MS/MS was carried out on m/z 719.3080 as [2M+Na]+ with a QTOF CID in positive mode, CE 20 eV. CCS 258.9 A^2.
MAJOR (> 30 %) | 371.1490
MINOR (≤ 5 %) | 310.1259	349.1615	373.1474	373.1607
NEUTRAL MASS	348.1598
FORMULA	C17H21FN4O3
